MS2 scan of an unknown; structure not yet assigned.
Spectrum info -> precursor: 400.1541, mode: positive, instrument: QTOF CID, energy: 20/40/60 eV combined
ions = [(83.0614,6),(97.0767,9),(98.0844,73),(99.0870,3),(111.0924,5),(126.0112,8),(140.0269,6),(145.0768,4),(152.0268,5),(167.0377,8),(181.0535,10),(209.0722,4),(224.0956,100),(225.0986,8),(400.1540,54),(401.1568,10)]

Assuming [M+H]+, what neutral mass results? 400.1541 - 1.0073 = 399.1468 Da.
Formula: C20H22ClN5O2, +1.6 ppm, RDBE 12 (one of 119 candidates at 10 ppm).
Annotated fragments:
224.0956 C11H15ClN3+, loss of C9H8N2O2
181.0535 C9H10ClN2+, loss of C11H13N3O2
167.0377 C8H8ClN2+, loss of C12H15N3O2
126.0112 C6H5ClN+, loss of C14H18N4O2
98.0844 C5H10N2+, loss of C15H13ClN3O2
97.0767 C5H9N2+, loss of C15H14ClN3O2
83.0614 C4H7N2+, loss of C16H16ClN3O2
Fragment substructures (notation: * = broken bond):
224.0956 *CN1CCN(Cc2ncccc2Cl)CC1
126.0112 *Cc1ncccc1Cl
83.0614 *N1CCN(*)CC1
Everything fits c1(-c2noc(CN3CCN(Cc4ncccc4Cl)CC3)n2)ccc(OC)cc1, a C20H22ClN5O2 molecule.
